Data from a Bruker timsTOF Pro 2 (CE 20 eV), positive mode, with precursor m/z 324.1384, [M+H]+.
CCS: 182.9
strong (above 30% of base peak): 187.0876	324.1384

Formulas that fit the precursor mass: C9H20F3N3O6 (+2.2 ppm), C15H21N3O3S (+2.4 ppm), C13H23FNO5P (+4.1 ppm), C9H21ClF3N5O2 (-7.6 ppm); 42 CHNOPSFCl formulas within 10 ppm. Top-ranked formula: C15H21N3O3S. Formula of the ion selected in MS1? C15H22N3O3S+. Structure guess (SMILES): CCCCS(=O)(=O)NCc1nc(-c2ccc(OC)cc2)c[nH]1.
